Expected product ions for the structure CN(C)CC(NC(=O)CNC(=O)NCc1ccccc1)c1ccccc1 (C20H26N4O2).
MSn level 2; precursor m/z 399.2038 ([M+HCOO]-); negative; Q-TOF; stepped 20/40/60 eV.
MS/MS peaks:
353.1992 45
220.1460 100
175.0874 5
162.0805 15
Collision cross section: 199.5
